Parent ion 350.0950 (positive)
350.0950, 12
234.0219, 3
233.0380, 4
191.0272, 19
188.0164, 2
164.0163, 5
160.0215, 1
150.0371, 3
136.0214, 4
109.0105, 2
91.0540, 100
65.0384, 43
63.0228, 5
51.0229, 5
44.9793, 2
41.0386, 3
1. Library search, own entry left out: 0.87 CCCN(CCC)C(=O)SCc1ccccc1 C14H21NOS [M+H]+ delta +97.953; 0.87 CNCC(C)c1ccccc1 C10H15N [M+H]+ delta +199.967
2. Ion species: [M+H]+
3. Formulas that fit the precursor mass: C8H15ClF3N7O3 (+0.1 ppm), C19H15N3O2S (-2.2 ppm), C17H9F2N7 (-2.9 ppm); 51 CHNOPSFCl formulas within 5 ppm
4. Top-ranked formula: C19H15N3O2S
5. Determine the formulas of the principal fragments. 191.0272 C9H7N2OS+, 136.0214 C7H6NS+, 91.0540 C7H7+
6. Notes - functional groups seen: amide, benzene ring, thiazole
7. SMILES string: Cc1cccc2sc(N(Cc3ccccc3)C(=O)c3ccno3)nc12
8. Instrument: Orbitrap ID-X, MSn scans merged into one pseudo-MS2
9. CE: merged NCE 20/30/40/60
